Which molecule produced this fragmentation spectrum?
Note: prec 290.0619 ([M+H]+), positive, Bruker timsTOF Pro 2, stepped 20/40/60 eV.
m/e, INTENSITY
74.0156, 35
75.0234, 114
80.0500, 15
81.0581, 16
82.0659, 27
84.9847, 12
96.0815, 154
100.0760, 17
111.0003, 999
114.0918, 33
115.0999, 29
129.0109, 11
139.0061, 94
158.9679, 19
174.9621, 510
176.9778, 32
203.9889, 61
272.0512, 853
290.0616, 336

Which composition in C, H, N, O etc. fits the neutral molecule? C12H16ClNO3S. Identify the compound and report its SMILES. c1cc(Cl)ccc1S(=O)(=O)N1CC(C)C(CO)C1.
